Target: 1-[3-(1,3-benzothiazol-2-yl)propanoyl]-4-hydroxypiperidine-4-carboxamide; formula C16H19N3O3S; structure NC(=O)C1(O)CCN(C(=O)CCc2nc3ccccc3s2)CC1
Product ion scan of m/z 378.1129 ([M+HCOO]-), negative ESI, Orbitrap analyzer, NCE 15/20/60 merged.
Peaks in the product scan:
strong (>30%): 332.1075 [C16H18N3O3S-] 44.9978
medium (5-30%): 124.0225 205.0440 [C10H9N2OS-] 134.0069 [C7H4NS-] 143.0823 [C6H11N2O2-] 41.9982 [CNO-]
